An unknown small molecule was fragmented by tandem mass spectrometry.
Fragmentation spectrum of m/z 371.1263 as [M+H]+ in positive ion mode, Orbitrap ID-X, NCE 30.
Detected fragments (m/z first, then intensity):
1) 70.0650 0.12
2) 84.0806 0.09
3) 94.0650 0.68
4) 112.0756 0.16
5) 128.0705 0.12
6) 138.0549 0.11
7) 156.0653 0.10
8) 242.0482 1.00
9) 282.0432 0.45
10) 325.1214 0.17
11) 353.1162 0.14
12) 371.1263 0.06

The [M+H]+ assignment implies a neutral mass of 371.1263 - 1.0073 = 370.1190 Da.
Searched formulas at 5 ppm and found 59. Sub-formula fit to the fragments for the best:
C17H15FN6O3 +0.2 ppm, 100%
C10H23N6O5PS +0.5 ppm, 100%
C18H19N4O3P -1.2 ppm, 100%
C16H22N2O6S -2.3 ppm, 100%
C14H16F2N6O4 -2.9 ppm, 100%
Fragment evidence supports C16H22N2O6S and C17H15FN6O3 equally; accepted formula C16H22N2O6S at -2.3 ppm with RDBE 7.
Interpretation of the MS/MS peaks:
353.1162 C16H21N2O5S+, loss of water (H2O)
325.1214 C15H21N2O4S+, loss of formic acid (or H2O + CO) (CH2O2)
282.0432 C12H12NO5S+, loss of C4H11NO
242.0482 C10H12NO4S+, loss of C6H11NO2
112.0756 C6H10NO+, loss of C10H13NO5S
94.0650 C6H8N+, loss of C10H15NO6S
70.0650 C4H8N+, loss of C12H15NO6S; pyrrolinium (proline/pyrrolidine immonium)
Conclusion: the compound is Cc1oc(C(=O)N2CCCC(C(=O)O)C2)cc1S(=O)(=O)N1CCCC1, formula C16H22N2O6S.
